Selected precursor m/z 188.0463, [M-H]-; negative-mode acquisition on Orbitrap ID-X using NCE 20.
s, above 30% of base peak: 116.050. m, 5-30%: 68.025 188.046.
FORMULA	C9H7N3O2
GROUPS	carboxylic acid, benzene ring
SMILES	n1ccn(-c2cccc(C(=O)O)c2)n1
